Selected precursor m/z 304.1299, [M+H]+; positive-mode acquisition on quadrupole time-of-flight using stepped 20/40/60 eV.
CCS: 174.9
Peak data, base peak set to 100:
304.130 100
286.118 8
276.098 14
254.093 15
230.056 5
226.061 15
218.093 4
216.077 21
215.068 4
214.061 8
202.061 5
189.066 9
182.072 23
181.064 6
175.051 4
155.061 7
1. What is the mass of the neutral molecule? 303.1219
2. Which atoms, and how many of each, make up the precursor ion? C15H18N3O4+
3. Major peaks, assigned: 286.118 C15H16N3O3+, 276.098 C13H14N3O4+, 254.093 C14H12N3O2+, 226.061 C12H8N3O2+, 216.077 C11H10N3O2+, 214.061 C11H8N3O2+, 189.066 C10H9N2O2+, 182.072 C11H8N3+
4. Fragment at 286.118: C15H16N3O3+
5. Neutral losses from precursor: H2O (water) to 286.118, C2H4 (ethylene) to 276.098, C4H8O2 (C4H8O2) to 216.077
6. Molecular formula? C15H17N3O4
7. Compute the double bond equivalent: 9
8. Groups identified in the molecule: ester, amide, methoxy, benzene ring, imidazole
9. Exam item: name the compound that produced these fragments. ethyl 4-(1H-imidazol-1-yl)-3-(2-methoxyacetamido)benzoate
10. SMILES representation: CCOC(=O)c1ccc(-n2ccnc2)c(NC(=O)COC)c1
